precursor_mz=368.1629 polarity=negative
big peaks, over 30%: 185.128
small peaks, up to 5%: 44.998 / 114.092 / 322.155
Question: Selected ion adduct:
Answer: [M+HCOO]-
Question: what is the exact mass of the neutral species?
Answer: 323.1645
Question: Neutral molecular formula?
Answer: C16H22FN3O3
Question: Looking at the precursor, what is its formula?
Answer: C17H23FN3O5-
Question: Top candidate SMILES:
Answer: CCNC(=O)NC1CCCC(OC(=O)Nc2ccc(F)cc2)C1
Question: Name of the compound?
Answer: 3-(3-Ethylureido)cyclohexyl (4-fluorophenyl)carbamate
Question: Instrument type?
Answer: Orbitrap ID-X
Question: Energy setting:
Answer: NCE 20%
